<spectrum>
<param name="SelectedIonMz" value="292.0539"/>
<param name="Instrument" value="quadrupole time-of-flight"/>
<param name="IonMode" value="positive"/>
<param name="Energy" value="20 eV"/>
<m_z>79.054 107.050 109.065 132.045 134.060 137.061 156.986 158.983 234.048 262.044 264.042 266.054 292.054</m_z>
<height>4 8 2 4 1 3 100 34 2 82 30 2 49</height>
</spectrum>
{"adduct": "[M+H-H2O]+", "formula": "C15H13ClFNO3", "groups": "amide; alcohol; methoxy; benzene ring; aryl fluoride; aryl chloride", "smiles": "COc1ccc(NC(=O)c2cccc(Cl)c2F)cc1CO", "name": "3-chloro-2-fluoro-N-[3-(hydroxymethyl)-4-methoxyphenyl]benzamide"}
